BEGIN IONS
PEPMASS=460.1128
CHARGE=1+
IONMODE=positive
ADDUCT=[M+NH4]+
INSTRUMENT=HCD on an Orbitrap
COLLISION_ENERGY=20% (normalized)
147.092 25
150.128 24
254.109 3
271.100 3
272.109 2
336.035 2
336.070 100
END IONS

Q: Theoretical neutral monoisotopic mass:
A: 442.0788
Q: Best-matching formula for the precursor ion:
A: C19H27ClN3O4S2+
Q: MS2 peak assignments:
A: 147.092 C9H11N2+
Q: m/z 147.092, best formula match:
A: C9H11N2+
Q: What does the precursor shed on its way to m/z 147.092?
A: C10H16ClNO4S2
Q: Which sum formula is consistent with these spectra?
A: C19H23ClN2O4S2
Q: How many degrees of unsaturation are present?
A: 9
Q: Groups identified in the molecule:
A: aniline nitrogen, sulfonamide, benzene ring, aryl chloride
Q: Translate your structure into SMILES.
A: CCCS(=O)(=O)N1CCCc2cc(NS(=O)(=O)Cc3ccccc3Cl)ccc21
